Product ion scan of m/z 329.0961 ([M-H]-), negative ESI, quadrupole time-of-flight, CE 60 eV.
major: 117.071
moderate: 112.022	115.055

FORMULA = C17H18N2O3S
SMILES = Cc1nc(C(=O)N2CC(C(=O)O)C(c3ccccc3)C2)c(C)s1
